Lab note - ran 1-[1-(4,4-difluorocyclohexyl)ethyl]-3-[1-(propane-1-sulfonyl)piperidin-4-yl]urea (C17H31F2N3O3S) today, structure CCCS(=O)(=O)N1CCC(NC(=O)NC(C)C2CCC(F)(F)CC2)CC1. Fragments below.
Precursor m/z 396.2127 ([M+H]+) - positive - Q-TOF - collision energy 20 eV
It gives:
MAJOR, over 30% | 207.117
MODERATE, 5 to 30% | 164.125 [C8H16F2N+] 190.090 [C8H16NO2S+] 396.213 [C17H32F2N3O3S+]
MINOR, up to 5% | 136.043 [C4H10NO2S+]
CCS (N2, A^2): 190.0
